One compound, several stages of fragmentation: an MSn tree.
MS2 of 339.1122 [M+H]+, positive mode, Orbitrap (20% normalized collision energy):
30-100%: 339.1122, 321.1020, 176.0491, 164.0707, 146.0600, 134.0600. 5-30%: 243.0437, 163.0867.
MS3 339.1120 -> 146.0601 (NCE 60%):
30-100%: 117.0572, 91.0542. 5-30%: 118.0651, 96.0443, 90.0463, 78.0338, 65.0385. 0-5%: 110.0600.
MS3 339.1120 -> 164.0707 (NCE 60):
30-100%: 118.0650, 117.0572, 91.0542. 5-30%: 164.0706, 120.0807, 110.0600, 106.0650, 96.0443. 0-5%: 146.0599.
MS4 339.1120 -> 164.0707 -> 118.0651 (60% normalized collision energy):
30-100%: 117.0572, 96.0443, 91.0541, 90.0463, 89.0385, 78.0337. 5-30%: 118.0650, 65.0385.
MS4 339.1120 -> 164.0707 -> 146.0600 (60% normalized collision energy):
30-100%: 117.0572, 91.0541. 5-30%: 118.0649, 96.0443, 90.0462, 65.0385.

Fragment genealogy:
C14H19N4O4S+ -(C5H11N3O3S)-> C9H8NO+
C14H19N4O4S+ -(C5H9N3O2S)-> C9H10NO2+ -(CH2O2)-> C8H8N+
C14H19N4O4S+ -(C5H9N3O2S)-> C9H10NO2+ -(H2O)-> C9H8NO+
formula	C14H18N4O4S
smiles	Cc1cnn(C)c1S(=O)(=O)NCC(Cc1ccccn1)C(=O)O
